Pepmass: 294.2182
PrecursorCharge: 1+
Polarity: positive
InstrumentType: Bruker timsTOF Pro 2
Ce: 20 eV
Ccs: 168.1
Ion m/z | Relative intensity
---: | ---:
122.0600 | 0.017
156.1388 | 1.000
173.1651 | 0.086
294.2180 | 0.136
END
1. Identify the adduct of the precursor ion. [M+H]+
2. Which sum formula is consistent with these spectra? C16H27N3O2
3. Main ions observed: 173.1651 C9H21N2O+, 156.1388 C9H18NO+
4. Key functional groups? alcohol, secondary amine, tertiary amine, pyridine, piperidine
5. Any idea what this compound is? 2-[({[1-(2-hydroxypropyl)piperidin-4-yl]methyl}amino)methyl]-6-methylpyridin-3-ol
6. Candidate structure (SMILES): Cc1ccc(O)c(CNCC2CCN(CC(C)O)CC2)n1
